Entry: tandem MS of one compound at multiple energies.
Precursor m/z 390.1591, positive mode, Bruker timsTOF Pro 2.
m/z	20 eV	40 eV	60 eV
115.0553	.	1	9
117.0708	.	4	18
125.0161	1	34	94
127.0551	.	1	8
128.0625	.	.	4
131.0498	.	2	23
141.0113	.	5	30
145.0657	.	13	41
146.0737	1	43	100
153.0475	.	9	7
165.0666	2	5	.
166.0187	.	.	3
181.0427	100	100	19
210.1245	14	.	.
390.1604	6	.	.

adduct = [M+H]+
fragments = 210.1245 C10H16N3O2+, 181.0427 C10H10ClO+, 145.0657 C10H9O+, 141.0113 C7H6ClO+, 131.0498 C9H7O+, 125.0161 C7H6Cl+, 117.0708 C9H9+
formula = C20H24ClN3O3
smiles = O=C(CCc1nc(C2CCCC2)no1)NC1CCCOc2cc(Cl)ccc21
name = N-(8-chloro-2,3,4,5-tetrahydro-1-benzoxepin-5-yl)-3-(3-cyclopentyl-1,2,4-oxadiazol-5-yl)propanamide
